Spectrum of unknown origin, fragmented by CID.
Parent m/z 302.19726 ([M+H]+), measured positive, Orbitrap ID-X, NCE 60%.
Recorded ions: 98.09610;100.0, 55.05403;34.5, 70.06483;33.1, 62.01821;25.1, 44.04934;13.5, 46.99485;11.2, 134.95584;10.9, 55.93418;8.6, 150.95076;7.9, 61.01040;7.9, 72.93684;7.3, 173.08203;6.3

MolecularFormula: C16H23N5O. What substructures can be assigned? tertiary amine, aniline nitrogen, piperidine. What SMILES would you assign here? c1cc2c(NC3CCN(CC4CCOC4)CC3)ncnn2c1.
